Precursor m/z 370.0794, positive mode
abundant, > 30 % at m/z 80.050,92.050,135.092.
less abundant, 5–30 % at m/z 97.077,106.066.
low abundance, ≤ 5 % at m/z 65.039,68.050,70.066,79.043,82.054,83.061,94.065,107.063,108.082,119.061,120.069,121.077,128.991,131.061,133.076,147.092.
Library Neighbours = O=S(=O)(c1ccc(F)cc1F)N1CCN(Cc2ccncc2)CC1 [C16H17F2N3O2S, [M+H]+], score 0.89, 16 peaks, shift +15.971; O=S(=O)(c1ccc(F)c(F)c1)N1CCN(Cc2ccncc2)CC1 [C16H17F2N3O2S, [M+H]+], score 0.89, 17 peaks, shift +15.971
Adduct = [M+H]+
Formula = C16H17ClFN3O2S
Fragments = 135.092 C8H11N2+, 106.066 C7H8N+, 92.050 C6H6N+
Smiles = O=S(=O)(c1cccc(Cl)c1F)N1CCN(Cc2ccncc2)CC1
Name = 1-(3-chloro-2-fluorobenzenesulfonyl)-4-[(pyridin-4-yl)methyl]piperazine
Instrument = Bruker timsTOF Pro 2
Collision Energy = 60 eV
Ccs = 184.4
